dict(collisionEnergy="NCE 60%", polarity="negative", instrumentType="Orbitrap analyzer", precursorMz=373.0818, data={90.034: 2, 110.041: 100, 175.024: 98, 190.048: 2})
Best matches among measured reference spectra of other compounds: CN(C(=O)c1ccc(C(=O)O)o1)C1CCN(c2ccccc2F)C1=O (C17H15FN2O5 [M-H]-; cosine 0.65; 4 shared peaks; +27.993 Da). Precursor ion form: [M+HCOO]-. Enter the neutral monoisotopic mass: 328.0835. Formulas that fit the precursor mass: C15H12F4N2O2 (+0.3 ppm), C12H22ClO6P (-2.0 ppm), C16H8N8O (+4.5 ppm); 39 CHNOPSFCl formulas within 5 ppm. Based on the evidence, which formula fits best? C15H12F4N2O2. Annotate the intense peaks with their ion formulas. 110.041 C6H5FN-. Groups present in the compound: methoxy, urea, benzene ring, trifluoromethyl, aryl fluoride. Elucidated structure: c1ccc(F)c(NC(=O)Nc2cc(C(F)(F)F)ccc2OC)c1.
